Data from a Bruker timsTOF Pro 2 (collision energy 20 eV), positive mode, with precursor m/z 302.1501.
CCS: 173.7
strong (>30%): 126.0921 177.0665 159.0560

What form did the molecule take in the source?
[M+H]+
Which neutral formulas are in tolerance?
C16H19N3O3 (+0.6 ppm), C13H20FN3O4 (-3.2 ppm), C11H25F2N3S2 (-9.9 ppm); 31 CHNOPSFCl formulas within 10 ppm
What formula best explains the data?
C16H19N3O3
Inferred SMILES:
Cn1cnc2cc(C(=O)OCCN3CCCCC3=O)ccc21
